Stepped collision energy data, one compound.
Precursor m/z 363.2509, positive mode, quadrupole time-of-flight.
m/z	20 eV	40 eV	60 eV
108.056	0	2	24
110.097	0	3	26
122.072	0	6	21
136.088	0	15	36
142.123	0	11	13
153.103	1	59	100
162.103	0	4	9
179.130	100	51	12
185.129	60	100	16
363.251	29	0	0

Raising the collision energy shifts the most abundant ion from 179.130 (C9H15N4+) to 153.103 (C8H13N2O+).
1. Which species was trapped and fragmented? [M+H]+
2. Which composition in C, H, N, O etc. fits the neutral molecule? C18H30N6O2
3. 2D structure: COCCN1CCC(NC(=O)N2CCCN(c3cccnn3)CC2)CC1
4. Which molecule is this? N-[1-(2-methoxyethyl)piperidin-4-yl]-4-(pyridazin-3-yl)-1,4-diazepane-1-carboxamide
